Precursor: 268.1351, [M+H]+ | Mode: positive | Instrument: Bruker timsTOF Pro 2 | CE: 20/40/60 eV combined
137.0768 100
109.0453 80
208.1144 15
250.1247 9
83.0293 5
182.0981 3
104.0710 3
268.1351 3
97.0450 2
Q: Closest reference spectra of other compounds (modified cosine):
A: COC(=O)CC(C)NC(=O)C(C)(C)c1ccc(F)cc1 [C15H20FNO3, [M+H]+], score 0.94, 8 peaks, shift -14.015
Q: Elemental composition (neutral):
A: C14H18FNO3
Q: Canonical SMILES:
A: CC(CC(=O)O)NC(=O)C(C)(C)c1cccc(F)c1
